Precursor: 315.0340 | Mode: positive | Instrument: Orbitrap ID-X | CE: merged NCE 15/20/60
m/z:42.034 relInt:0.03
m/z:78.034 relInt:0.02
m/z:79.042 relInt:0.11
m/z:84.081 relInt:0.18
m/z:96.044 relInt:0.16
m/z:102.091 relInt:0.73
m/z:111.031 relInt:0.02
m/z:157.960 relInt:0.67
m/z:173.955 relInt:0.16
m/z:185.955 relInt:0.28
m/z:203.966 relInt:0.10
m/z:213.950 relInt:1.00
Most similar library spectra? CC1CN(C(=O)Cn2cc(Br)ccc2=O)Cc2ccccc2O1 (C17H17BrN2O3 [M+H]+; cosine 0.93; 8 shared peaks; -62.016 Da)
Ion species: [M+H]+
Neutral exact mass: 314.0266
Which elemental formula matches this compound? C12H15BrN2O3
What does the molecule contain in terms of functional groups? amide; alcohol; pyridine; aryl bromide
Elucidated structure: c1(=O)ccc(Br)cn1CC(=O)N1CC(O)(CC)C1
